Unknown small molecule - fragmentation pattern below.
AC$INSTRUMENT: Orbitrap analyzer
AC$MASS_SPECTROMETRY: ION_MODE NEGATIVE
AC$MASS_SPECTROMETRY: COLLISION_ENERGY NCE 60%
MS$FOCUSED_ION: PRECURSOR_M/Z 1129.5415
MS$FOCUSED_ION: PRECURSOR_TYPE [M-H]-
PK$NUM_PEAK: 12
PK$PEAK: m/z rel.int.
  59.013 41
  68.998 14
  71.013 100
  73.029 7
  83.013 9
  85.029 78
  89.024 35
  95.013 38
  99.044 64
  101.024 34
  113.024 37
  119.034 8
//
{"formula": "C55H86O24", "smiles": "CC=C(C)C(=O)OC1C(O)C2(COC(C)=O)C(O)CC3(C)C(=CCC4C5(C)CCC(OC6OC(C(=O)O)C(OC7OC(CO)C(O)C(O)C7O)C(O)C6OC6OC(CO)C(O)C(O)C6O)C(C)(CO)C5CCC43C)C2CC1(C)C"}
